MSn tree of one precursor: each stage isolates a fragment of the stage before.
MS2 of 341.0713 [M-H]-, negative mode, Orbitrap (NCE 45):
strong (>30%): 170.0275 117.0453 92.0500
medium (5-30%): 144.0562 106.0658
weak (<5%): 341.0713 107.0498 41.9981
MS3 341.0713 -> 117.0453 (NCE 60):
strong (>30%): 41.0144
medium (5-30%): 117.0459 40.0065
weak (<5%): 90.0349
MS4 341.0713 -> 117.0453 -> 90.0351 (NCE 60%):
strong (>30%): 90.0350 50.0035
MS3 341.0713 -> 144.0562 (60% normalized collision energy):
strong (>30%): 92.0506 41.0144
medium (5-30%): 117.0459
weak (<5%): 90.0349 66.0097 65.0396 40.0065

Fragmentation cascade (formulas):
C16H13N4O3S- -(C8H7NO3S)-> C8H6N3-
FORMULA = C16H14N4O3S
SMILES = Cc1ccc(S(=O)(=O)NC(=O)c2cnn(-c3ccccc3)n2)cc1
